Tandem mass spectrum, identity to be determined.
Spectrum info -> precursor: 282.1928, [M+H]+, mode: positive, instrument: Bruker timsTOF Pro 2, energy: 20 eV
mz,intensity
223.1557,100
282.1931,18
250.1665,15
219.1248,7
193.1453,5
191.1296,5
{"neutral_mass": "281.1852", "precursor_ion": "C13H24N5O2+", "fragments": "250.1665 C12H20N5O+, 223.1557 C11H19N4O+, 219.1248 C11H15N4O+, 193.1453 C10H17N4+, 191.1296 C10H15N4+", "neutral_losses": "CH4O (methanol) to 250.1665", "formula": "C13H23N5O2", "rdbe": "5", "groups": "amide, methoxy, tertiary amine, pyrrolidine", "smiles": "CCc1nc(CN2CCCC2(COC)C(=O)NC)n[nH]1", "name": "1-[(5-ethyl-1H-1,2,4-triazol-3-yl)methyl]-2-(methoxymethyl)-N-methylpyrrolidine-2-carboxamide"}
